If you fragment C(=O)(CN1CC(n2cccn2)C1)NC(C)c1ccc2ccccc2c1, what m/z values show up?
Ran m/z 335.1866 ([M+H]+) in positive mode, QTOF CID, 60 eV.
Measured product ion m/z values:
strong (>30%): 127.054 129.070 153.070 154.078 155.086
medium (5-30%): 77.039 115.055 128.062 152.062
